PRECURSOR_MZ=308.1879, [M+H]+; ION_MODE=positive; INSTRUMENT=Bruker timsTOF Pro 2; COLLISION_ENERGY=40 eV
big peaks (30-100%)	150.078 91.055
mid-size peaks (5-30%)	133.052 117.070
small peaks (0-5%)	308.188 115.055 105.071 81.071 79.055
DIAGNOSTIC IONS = 91.055 = benzyl/tropylium
FORMULA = C18H21N5
RDBE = 11
GROUPS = aniline nitrogen, benzene ring, pyrazole, pyrimidine
SMILES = Cn1ncc2c(NC3CCC(c4ccccc4)CC3)ncnc21
